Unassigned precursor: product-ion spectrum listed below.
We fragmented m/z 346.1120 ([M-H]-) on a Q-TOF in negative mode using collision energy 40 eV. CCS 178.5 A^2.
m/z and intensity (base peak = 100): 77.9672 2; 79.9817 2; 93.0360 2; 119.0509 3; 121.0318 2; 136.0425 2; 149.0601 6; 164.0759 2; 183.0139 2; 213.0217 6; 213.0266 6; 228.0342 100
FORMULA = C18H21NO4S
SMILES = c1cc2c(cc1S(=O)(=O)NC(C)c1ccccc1C)OCCCO2
